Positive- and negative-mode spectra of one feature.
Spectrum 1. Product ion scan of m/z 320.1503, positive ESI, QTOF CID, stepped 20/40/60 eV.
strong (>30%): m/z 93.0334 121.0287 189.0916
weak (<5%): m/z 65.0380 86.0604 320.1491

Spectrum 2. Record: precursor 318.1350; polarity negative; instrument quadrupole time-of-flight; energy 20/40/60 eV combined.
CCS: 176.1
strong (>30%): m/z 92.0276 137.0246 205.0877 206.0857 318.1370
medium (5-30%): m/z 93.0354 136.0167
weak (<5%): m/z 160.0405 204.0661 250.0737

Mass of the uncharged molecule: 319.1430 from 320.1503 as [M+H]+, 319.1423 from 318.1350 as [M-H]-.
Formula	C17H21NO5
Fragments	from the [M+H]+ precursor, 189.0916 C12H13O2+; 121.0287 C7H5O2+; 93.0334 C6H5O+
Smiles	CC(C)=CCOc1cccc(C(=O)N2CCOCC2C(=O)O)c1
